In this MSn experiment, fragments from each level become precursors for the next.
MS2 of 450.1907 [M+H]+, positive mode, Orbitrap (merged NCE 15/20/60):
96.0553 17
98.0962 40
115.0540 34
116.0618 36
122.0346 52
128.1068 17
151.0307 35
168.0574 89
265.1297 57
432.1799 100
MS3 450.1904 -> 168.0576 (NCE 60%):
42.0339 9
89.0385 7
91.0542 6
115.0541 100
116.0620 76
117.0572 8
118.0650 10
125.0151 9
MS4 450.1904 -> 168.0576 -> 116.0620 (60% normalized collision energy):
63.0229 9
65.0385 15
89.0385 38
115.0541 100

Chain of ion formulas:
C21H29ClN5O4+ -(C12H18N4O4)-> C9H11ClN+ -(ClH3N)-> C9H8+
{"formula": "C21H28ClN5O4", "smiles": "c1ccc(Cl)cc1C(C)(O)CNC(=O)Nc1cnn(CC(=O)N2CC(C)OC(C)C2)c1"}
